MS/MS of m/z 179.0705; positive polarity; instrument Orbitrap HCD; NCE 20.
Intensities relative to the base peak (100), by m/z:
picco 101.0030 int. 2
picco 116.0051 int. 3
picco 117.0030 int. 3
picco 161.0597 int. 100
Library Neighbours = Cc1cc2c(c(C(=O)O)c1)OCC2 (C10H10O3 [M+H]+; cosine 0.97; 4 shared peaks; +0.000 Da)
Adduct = [M+H]+
Neutral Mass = 178.0630
Candidate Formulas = C10H10O3 (+1.3 ppm), C8H12F2S (+2.5 ppm)
Formula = C10H10O3
Precursor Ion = C10H11O3+
Fragments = 161.0597 C10H9O2+
Class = Coumarans
Smiles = CC1Cc2cccc(C(=O)O)c2O1
